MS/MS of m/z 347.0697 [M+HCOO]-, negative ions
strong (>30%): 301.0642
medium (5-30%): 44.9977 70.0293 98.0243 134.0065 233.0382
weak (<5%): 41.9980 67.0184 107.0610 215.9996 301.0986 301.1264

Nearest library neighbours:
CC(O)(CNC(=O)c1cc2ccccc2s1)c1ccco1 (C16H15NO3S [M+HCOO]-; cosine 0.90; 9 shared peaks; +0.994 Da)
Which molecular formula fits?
C15H14N2O3S
Which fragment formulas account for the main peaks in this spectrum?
301.0642 C15H13N2O3S-, 233.0382 C11H9N2O2S-, 134.0065 C7H4NS-, 98.0243 C4H4NO2-, 70.0293 C3H4NO-
Fingerprint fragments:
41.9980 = cyanate
Translate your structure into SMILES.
c1ccc(C(C)(O)CNC(=O)c2ccc3ncsc3c2)o1
Instrument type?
Orbitrap ID-X
CE:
stepped or merged NCE 15/20/60
